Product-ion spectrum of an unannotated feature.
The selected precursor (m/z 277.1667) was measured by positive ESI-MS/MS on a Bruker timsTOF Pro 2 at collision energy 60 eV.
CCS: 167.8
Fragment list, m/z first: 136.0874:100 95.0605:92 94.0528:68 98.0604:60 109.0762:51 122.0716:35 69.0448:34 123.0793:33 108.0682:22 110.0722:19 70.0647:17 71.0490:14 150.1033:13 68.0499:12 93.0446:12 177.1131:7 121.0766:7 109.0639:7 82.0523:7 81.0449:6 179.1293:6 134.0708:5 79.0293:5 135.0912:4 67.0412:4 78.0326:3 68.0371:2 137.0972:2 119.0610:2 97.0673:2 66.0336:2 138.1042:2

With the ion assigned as [M+H-H2O]+, the free molecule has mass 277.1667 + 17.0033 = 294.1700.
Within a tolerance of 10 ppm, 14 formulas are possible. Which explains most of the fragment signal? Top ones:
C14H22N4O3 +2.7 ppm, 100%
C12H27N2O4P -2.9 ppm, 93%
C8H23N8O2P +6.2 ppm, 99%
C9H20F2N8O -9.6 ppm, 88%
Coverage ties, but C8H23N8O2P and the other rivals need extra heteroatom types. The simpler C14H22N4O3 is right (+2.7 ppm; RDBE 6).
Proposed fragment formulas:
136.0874 C7H10N3+, loss of C7H11NO2
109.0762 C6H9N2+, loss of C8H12N2O2
98.0604 C5H8NO+, loss of C9H13N3O
95.0605 C5H7N2+, loss of C9H14N2O2
94.0528 C5H6N2+, loss of C9H15N2O2
Structural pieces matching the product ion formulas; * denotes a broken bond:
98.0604 *C1CC(OC)CN1*
Solution: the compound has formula C14H22N4O3 and SMILES COC1CC(C(N)=O)N(C(=O)c2cnn(C(C)C)c2C)C1.
